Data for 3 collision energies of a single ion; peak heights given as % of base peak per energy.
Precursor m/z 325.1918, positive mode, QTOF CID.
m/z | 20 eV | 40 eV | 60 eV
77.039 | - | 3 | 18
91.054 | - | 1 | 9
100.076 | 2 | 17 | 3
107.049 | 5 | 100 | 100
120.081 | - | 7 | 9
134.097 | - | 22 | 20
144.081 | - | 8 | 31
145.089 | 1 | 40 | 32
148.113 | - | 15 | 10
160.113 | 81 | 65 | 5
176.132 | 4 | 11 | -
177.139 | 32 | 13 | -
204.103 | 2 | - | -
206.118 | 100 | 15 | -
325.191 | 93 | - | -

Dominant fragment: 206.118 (C12H16NO2+) at low energy, 107.049 (C7H7O+) at high energy.
Adduct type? [M+H]+
Main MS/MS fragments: 206.118 C12H16NO2+; 177.139 C11H17N2+; 176.132 C11H16N2+; 160.113 C11H14N+; 148.113 C10H14N+; 145.089 C10H11N+; 144.081 C10H10N+; 134.097 C9H12N+
So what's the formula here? C20H24N2O2
Annotation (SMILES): CC1CN(C)c2ccccc2CN1C(=O)CCc1ccc(O)cc1
